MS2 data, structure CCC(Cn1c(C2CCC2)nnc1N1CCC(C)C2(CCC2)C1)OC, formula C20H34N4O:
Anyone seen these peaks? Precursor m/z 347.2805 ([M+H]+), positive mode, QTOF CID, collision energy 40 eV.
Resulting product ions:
strong (>30%): 87.081 151.098 233.177 261.208 319.250 347.281
medium (5-30%): 81.070 123.067 165.114 192.150 231.161 247.192 259.192
weak (<5%): 137.083 139.099 177.114 197.141 205.145 237.172 291.218
Ion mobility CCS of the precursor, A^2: 186.4
